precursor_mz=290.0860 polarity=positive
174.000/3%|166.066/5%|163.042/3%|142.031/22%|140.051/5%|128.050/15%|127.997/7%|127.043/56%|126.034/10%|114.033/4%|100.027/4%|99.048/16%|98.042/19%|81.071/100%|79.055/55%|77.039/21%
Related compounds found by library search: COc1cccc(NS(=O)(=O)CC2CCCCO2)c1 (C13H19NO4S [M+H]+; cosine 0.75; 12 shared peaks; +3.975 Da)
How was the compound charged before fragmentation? [M+H]+
Possible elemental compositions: C12H16FNO4S (+1.1 ppm), C12H14ClF2N3O (-2.2 ppm), C7H20ClN5OS2 (-3.7 ppm), C9H15ClF3N3O2 (-6.1 ppm), C10H16ClN5OS (+8.0 ppm); 38 CHNOPSFCl formulas within 10 ppm
Predicted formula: C12H16FNO4S
Determine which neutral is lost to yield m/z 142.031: C6H9FO3
Can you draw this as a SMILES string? O=S(=O)(CC1CCCCO1)Nc1cc(O)cc(F)c1
Instrument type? Bruker timsTOF Pro 2
Energy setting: 40 eV
Collision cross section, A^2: 161.5
